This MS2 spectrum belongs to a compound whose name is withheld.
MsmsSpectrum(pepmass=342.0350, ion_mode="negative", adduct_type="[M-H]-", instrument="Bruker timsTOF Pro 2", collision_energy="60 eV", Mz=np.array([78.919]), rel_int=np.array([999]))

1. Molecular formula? C14H18BrNO4
2. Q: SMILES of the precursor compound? COCC(NC(=O)c1cc(Br)cc(C(=O)O)c1)C(C)C
